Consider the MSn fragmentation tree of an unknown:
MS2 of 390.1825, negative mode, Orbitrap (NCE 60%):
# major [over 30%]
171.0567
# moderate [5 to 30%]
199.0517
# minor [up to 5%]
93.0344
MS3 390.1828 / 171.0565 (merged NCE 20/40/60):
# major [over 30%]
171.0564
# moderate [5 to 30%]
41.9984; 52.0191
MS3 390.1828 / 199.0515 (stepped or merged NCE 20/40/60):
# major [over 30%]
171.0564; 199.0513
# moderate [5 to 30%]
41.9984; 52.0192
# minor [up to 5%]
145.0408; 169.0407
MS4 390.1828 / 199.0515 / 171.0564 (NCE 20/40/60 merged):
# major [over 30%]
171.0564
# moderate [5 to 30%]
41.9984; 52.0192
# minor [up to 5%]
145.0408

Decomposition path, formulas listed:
C23H24N3O3-, minus C13H17NO2 gives C10H7N2O-
C23H24N3O3-, minus C12H17NO gives C11H7N2O2-, minus CO gives C10H7N2O-
- Name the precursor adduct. [M-H]-
- Assigned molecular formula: C23H25N3O3
- Best-matching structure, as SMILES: c1cccc(OCC2CCN(C(=O)CCc3nc4ccccc4c(=O)[nH]3)CC2)c1
